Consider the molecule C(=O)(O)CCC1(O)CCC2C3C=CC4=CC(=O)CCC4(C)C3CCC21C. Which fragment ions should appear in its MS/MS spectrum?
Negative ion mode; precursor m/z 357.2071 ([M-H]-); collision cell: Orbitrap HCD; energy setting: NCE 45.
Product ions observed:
<m_z>71.050 145.066 173.097 229.159 241.159 279.175 283.170 295.206 297.185 313.217 339.196 357.206</m_z>
<h>100 18 9 13 8 3 3 4 4 100 30 14</h>
